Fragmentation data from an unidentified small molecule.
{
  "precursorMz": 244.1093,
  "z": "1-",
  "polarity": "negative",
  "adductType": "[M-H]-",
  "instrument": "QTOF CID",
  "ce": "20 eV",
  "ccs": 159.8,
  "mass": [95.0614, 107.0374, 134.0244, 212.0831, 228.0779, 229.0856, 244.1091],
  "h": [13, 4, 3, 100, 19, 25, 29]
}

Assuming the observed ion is [M-H]-, M is 244.1093 + 1.0073 = 245.1166 Da.
Against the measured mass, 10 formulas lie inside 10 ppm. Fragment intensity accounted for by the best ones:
C5H17ClFN7O -0.6 ppm, 90%
C13H15N3O2 +0.6 ppm, 100%
C10H19ClF3N +3.1 ppm, 15%
Best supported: C13H15N3O2, mass error +0.6 ppm, RDBE 8.
Assigned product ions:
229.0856 C12H11N3O2-, loss of a methyl radical (CH3)
228.0779 C12H10N3O2-, loss of CH4
212.0831 C12H10N3O-, loss of methanol (CH4O)
134.0244 C7H4NO2-, loss of C6H10N2
107.0374 C6H5NO-, loss of C7H9N2O
95.0614 C5H7N2-, loss of C8H7NO2
These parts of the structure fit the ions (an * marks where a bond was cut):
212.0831 *c1ccccc1NC(=O)c1cc(CC)n[nH]1
134.0244 *Oc1ccccc1NC(*)=O
107.0374 *Nc1ccccc1O*
95.0614 *c1cc(CC)n[nH]1
Output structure CCc1cc(C(=O)Nc2ccccc2OC)[nH]n1, formula C13H15N3O2.
